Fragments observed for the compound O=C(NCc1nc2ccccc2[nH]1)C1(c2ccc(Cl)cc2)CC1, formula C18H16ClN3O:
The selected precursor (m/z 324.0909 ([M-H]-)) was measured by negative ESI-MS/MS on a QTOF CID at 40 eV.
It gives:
Ion m/z,I(rel),Ion
324.086,3,
194.036,6,
172.056,5,
172.051,26,C9H6N3O-
147.060,11,
147.055,11,
146.073,31,C8H8N3-
144.057,25,C8H6N3-
117.046,100,C7H5N2-
